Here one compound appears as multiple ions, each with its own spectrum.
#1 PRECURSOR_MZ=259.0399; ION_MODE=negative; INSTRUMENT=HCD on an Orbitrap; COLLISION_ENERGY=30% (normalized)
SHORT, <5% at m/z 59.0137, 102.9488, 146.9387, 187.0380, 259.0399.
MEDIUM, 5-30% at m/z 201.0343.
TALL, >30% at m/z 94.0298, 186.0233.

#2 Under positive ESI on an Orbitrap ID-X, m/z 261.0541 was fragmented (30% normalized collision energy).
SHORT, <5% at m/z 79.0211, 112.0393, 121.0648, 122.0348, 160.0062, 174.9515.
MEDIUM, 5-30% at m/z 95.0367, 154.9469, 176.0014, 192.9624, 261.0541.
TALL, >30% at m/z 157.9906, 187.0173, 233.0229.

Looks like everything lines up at 260.0472 from 259.0399 as [M-H]-; 260.0468 from 261.0541 as [M+H]+ neutral.
Q: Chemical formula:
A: C9H12N2O5S
Q: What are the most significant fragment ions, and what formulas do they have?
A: from the [M-H]- precursor, 201.0343 C7H9N2O3S-; 186.0233 C7H8NO3S-; 94.0298 C5H4NO-
Q: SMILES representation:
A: CCOc1ccc(S(=O)(=O)NCC(=O)O)cn1
